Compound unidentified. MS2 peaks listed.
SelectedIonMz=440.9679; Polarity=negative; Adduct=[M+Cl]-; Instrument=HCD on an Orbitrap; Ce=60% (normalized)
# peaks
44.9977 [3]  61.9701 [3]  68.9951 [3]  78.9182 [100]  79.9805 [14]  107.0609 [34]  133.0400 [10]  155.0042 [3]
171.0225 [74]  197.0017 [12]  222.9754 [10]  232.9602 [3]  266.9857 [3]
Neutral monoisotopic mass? 405.9987
Determine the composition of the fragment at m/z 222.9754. C10H8BrO-
Diagnostic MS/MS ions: 78.9182 = bromide
Assigned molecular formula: C17H15BrN2O3S
What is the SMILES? NS(=O)(=O)c1cccc(NC(=O)C2C3Cc4c(Br)cccc4C32)c1
